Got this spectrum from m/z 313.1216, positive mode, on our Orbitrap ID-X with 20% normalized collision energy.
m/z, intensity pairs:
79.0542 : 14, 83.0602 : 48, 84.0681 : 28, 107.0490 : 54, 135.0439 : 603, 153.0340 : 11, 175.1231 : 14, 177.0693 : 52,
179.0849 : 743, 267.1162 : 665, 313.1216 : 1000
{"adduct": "[M+H]+", "neutral_losses": "CH2O2 (formic acid (or H2O + CO)) to 267.1162", "formula": "C14H20N2O4S", "smiles": "CCS(=O)(=O)N1CCN(C(C(=O)O)c2ccccc2)CC1"}
